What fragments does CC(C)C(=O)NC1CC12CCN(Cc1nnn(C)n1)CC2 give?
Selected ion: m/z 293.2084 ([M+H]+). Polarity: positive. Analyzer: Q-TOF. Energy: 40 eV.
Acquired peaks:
DOMINANT (30-100%): 110.097 [C7H12N+],122.097 [C8H12N+],139.124 [C8H15N2+],197.166 [C11H21N2O+]. INTERMEDIATE (5-30%): 81.071 [C6H9+],82.066 [C5H8N+],93.070 [C7H9+],96.081 [C6H10N+],98.097 [C6H12N+],107.074 [C7H9N+],108.081 [C7H10N+],126.078 [C4H8N5+],127.124 [C7H15N2+],168.139 [C10H18NO+],209.166 [C12H21N2O+]. MINOR (0-5%): 94.066 [C6H8N+],109.089 [C7H11N+].
Ion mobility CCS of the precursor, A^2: 171.1
